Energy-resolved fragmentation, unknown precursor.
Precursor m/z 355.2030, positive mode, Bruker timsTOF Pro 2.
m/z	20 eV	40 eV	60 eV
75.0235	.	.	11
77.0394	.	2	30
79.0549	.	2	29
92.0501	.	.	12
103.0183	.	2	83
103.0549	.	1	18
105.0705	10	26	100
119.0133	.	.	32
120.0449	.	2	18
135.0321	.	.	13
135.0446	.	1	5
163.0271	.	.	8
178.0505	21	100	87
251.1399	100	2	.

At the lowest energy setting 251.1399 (C13H19N2O3+) is the base peak; at the highest, 105.0705 (C8H9+) is.
Adduct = [M+H]+
Formula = C21H26N2O3
Smiles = CCCCN(C(=O)c1cc(C(N)=O)ccc1OC)C(C)c1ccccc1
